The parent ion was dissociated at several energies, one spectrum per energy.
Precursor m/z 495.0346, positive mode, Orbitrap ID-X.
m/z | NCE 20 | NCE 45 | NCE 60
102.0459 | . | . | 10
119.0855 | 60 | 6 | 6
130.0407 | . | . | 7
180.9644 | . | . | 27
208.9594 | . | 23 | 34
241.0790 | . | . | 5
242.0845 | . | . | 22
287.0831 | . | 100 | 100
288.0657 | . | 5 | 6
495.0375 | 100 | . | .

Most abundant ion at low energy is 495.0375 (C24H17BrFN2O4+); at high energy it is 287.0831 (C15H12FN2O3+).
ADDUCT: [M+H]+
FRAGMENTS: 287.0831 C15H12FN2O3+, 242.0845 C14H11FN2O+, 208.9594 C9H6BrO+, 180.9644 C8H6Br+
FORMULA: C24H16BrFN2O4
SMILES: O=C(O)Cc1ccc2oc(-c3ccc(NC(=O)C=Cc4ccc(Br)cc4)c(F)c3)nc2c1
